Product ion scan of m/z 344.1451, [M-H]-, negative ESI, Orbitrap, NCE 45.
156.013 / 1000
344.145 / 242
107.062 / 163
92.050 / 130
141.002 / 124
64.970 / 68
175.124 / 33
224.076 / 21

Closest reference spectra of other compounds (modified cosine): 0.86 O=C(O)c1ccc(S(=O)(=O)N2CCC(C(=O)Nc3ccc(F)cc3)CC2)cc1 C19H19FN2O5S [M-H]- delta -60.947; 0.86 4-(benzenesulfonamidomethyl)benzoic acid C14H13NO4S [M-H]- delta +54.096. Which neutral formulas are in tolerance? C11H23N9S2 (+1.7 ppm), C10H25ClFN7OS (+2.9 ppm), C18H23N3O2S (+3.7 ppm), C10H19N9O5 (+4.2 ppm), C20H21F2NO2 (-4.8 ppm); 29 CHNOPSFCl formulas within 5 ppm. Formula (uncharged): C18H23N3O2S. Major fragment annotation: 175.124 C11H15N2-; 156.013 C6H6NO2S-; 141.002 C6H5O2S-; 107.062 C6H7N2-; 92.050 C6H6N-; 64.970 HO2S-. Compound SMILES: Cc1cc(N2CCC(CNS(=O)(=O)c3ccccc3)CC2)ccn1.
